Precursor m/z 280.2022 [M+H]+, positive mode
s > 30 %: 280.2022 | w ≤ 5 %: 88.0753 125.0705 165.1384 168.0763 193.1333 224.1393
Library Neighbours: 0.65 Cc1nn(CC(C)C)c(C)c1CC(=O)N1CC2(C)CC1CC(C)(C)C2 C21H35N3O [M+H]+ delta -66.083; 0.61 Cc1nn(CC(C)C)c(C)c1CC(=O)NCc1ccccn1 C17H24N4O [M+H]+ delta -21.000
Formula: C15H25N3O2
Precursor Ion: C15H26N3O2+
Fragments: 224.1393 C11H18N3O2+; 165.1384 C10H17N2+
Smiles: Cc1nn(CC(C)C)c(C)c1CC(=O)N1CC(C)(O)C1
Instrument: Orbitrap ID-X
Collision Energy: NCE 20%
